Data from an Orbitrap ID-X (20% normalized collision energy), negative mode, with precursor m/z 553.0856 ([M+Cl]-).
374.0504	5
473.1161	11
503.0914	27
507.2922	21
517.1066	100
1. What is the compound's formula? C27H20ClFN4O4
2. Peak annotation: 517.1066 C27H19ClFN4O4-; 503.0914 C26H17ClFN4O4-
3. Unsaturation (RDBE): 19
4. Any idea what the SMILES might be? COc1cc(Nc2ncc3c(n2)-c2ccc(Cl)cc2C(c2c(F)cccc2OC)=NC3)ccc1C(=O)O
5. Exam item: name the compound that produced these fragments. Alisertib
